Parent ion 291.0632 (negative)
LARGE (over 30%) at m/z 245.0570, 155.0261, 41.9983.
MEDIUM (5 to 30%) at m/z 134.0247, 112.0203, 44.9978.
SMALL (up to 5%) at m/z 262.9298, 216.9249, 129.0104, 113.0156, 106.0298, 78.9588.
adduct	[M+HCOO]-
formula	C9H11FN2O5
fragments	245.0570 C9H10FN2O5-; 155.0261 C6H4FN2O2-; 129.0104 C4H2FN2O2-; 113.0156 C4H2FN2O-; 41.9983 CNO-
neutral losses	CH2O2 (formic acid from the adduct) to 245.0570
diagnostic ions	41.9983 = cyanate
rdbe	5
class	Pyrimidine nucleosides / Pyrimidine 2-deoxyribonucleosides
smiles	O=c1[nH]c(=O)n(C2CC(O)C(CO)O2)cc1F
name	floxuridine
instrument	Orbitrap ID-X, MSn scans merged into one pseudo-MS2
collision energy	NCE 15/20/40/60 merged
